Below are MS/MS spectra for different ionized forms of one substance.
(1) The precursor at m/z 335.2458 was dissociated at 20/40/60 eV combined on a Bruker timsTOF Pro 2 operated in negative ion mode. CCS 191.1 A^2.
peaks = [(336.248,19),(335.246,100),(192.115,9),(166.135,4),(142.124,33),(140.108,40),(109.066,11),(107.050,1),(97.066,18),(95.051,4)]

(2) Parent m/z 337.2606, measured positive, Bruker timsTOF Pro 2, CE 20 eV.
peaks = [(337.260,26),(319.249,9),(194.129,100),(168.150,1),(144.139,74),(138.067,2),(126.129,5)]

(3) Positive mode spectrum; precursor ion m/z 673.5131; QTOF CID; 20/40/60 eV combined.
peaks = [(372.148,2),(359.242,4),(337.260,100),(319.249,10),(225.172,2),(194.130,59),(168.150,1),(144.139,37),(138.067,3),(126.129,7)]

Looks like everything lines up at 336.2531 from 335.2458 as [M-H]-; 336.2533 from 337.2606 as [M+H]+; 336.2529 from 673.5131 as [2M+H]+ neutral.
FORMULA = C18H32N4O2
FRAGMENTS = from the [M-H]- precursor, 192.115 C10H14N3O-, 142.124 C8H16NO-, 140.108 C8H14NO-, 109.066 C7H9O-, 97.066 C6H9O-
NAME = 3-[5-ethyl-1-(2-methylpropyl)-1H-pyrazol-4-yl]-1-[(2-hydroxycyclohexyl)methyl]-1-methylurea
SMILES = CCc1c(NC(=O)N(C)CC2CCCCC2O)cnn1CC(C)C
